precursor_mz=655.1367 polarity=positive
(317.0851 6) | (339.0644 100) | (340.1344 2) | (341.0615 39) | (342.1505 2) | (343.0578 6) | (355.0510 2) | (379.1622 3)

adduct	[2M+Na]+
formula	C14H18Cl2N2O2
rdbe	6
instrument	Bruker timsTOF Pro 2
collision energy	20 eV
ccs	245.7
